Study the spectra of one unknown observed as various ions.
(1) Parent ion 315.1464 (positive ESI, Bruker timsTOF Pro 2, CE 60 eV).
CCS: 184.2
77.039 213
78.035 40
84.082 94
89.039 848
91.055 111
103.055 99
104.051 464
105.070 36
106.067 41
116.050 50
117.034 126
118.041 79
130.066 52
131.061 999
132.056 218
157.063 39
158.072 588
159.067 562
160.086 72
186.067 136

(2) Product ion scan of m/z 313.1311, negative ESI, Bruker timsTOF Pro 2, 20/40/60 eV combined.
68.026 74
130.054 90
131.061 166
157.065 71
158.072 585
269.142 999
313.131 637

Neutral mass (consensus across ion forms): 314.1391 from 315.1464 as [M+H]+; 314.1384 from 313.1311 as [M-H]-
- Anyone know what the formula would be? C16H18N4O3
- Annotate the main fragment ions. from the [M-H]- precursor, 269.142 C15H17N4O-; 158.072 C9H8N3-; 157.065 C11H9O-; 68.026 C2H2N3-
- Which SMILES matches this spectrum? c1ncn(-c2ccc(C(=O)N3CCCC(C(=O)O)C3)c(C)c2)n1
